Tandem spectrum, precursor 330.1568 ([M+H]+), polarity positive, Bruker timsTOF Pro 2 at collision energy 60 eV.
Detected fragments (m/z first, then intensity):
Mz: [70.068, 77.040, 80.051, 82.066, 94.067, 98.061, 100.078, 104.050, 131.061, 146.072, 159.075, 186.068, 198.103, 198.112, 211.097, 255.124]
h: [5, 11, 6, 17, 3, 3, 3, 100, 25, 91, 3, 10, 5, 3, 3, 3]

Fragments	146.072 C8H8N3+; 131.061 C8H7N2+; 104.050 C7H6N+; 82.066 C5H8N+; 77.040 C6H5+
Diagnostic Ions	77.040 = phenyl
Formula	C16H19N5O3
Smiles	NC(=O)C1(NC(=O)Cn2cnc(-c3ccccc3)n2)CCOCC1
